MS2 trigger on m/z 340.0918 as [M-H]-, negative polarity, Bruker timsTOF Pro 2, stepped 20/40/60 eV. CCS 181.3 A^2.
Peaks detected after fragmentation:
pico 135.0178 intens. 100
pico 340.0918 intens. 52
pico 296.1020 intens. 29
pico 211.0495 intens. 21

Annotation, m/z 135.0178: C4H2F3N2-. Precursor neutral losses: CO2 (carbon dioxide) to 296.1020. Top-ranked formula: C15H14F3N3O3. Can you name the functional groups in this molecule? carboxylic acid; amide; benzene ring; pyrazole; trifluoromethyl. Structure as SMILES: CC(C)(NC(=O)c1cccc(-n2nccc2C(F)(F)F)c1)C(=O)O.
